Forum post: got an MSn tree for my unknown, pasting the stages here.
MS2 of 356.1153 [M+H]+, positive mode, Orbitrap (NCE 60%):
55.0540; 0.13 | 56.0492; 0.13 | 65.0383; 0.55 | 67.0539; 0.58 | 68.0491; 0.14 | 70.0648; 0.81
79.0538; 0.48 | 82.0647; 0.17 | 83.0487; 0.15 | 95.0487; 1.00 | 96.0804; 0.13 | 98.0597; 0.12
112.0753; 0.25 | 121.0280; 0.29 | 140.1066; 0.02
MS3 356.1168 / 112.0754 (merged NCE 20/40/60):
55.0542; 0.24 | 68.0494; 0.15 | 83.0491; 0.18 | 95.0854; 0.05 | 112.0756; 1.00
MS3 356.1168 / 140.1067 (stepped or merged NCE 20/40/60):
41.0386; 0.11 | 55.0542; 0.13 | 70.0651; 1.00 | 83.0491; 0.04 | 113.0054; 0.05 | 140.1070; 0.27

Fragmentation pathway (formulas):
C16H22NO6S+, minus C10H12O5S gives C6H10NO+
C16H22NO6S+, minus C8H8O5S gives C8H14NO+
Provide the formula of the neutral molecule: C16H21NO6S
Annotation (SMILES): COc1cc(C(=O)O)ccc1S(=O)(=O)N(CC1CCOC1)C1CC1
